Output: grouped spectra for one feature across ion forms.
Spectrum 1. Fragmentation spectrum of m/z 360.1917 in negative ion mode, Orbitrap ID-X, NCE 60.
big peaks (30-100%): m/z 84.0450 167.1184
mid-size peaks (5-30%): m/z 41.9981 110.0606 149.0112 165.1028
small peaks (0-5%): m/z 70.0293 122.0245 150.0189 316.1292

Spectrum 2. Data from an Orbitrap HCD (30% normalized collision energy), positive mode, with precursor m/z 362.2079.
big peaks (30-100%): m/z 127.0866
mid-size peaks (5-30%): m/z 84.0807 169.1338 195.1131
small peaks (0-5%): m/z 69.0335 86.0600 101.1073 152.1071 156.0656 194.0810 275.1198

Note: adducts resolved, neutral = 361.1990 from 360.1917 as [M-H]-, 361.2006 from 362.2079 as [M+H]+.
1. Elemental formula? C19H27N3O4
2. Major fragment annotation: from the [M+H]+ precursor, 195.1131 C10H15N2O2+, 169.1338 C9H17N2O+, 127.0866 C6H11N2O+, 84.0807 C5H10N+, 69.0335 C4H5O+
3. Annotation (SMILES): CCOc1cc(NC(=O)N2CCC(NC(=O)C3CC3)CC2)ccc1OC
